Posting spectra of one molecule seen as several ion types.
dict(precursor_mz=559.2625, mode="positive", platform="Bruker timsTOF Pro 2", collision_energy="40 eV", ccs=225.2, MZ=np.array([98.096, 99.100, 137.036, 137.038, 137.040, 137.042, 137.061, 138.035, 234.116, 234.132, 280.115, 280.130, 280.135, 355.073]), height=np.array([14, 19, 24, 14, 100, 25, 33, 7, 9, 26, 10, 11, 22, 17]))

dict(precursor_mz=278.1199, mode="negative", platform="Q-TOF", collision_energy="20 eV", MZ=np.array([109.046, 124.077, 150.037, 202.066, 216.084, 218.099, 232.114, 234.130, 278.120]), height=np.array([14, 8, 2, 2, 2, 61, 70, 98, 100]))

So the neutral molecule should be 279.1276 from 559.2625 as [2M+H]+, 279.1272 from 278.1199 as [M-H]-.
Provide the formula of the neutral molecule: C15H18FNO3
Which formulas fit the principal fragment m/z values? from the [M-H]- precursor, 234.130 C14H17FNO-; 232.114 C14H15FNO-; 218.099 C13H13FNO-; 124.077 C7H10NO-; 109.046 C7H6F-
2D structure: C(=O)(c1ccc(F)cc1C)N1CCCC(C)C1C(=O)O
